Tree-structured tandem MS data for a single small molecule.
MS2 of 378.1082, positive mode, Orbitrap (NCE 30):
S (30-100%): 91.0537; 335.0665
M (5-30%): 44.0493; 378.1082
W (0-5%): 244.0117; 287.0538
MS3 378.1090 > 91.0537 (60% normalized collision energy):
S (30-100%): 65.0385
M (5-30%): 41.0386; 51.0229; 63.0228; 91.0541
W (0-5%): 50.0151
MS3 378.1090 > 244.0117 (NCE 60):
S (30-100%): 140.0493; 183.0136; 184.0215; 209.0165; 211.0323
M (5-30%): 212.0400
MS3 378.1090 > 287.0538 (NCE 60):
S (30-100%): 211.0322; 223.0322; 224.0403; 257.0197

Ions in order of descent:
C21H20N3S2+ -(C14H13N3S2)-> C7H7+
C21H20N3S2+ -(C9H12N)-> C12H8N2S2+
C21H20N3S2+ -(C7H7)-> C14H13N3S2+
1. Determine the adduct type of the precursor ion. [M+H]+
2. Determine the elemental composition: C21H19N3S2
3. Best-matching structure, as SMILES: CN1CCc2nc(SCc3ccccc3)c(C#N)c(-c3cccs3)c2C1
